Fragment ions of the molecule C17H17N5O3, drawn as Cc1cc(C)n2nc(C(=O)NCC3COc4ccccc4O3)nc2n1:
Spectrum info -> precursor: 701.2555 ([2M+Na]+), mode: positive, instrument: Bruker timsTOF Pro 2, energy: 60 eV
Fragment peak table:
ProductMz:
145.0773; 194.0801; 194.0841; 254.1037; 362.1224
rel_int:
9; 10; 8; 10; 100
CCS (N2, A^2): 256.7
